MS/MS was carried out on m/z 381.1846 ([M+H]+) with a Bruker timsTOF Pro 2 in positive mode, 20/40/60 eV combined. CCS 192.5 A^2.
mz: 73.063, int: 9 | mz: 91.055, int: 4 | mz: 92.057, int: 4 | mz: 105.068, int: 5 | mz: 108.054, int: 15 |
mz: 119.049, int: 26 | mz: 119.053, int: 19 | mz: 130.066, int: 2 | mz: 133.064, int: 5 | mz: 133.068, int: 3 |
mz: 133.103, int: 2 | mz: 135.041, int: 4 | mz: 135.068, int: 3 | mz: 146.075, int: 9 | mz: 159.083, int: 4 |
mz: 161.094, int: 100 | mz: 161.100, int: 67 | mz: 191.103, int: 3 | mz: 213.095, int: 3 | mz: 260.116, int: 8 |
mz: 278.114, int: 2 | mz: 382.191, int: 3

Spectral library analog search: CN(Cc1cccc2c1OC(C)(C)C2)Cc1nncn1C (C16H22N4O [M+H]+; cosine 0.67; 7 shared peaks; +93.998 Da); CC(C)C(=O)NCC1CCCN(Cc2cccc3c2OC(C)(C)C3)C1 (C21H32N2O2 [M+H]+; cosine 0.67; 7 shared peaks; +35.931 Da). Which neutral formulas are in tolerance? C19H28N2O4S (+0.9 ppm), C12H22F6N6O (+3.7 ppm), C24H28O2S (-9.7 ppm); 81 CHNOPSFCl formulas within 10 ppm. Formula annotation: C19H28N2O4S. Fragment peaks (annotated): 133.064 C9H9O+, 119.049 C8H7O+, 73.063 C4H9O+. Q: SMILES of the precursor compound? c1cccc2c1C(NC(=O)C1CCN(S(=O)(=O)CC)CC1)CC(C)(C)O2.
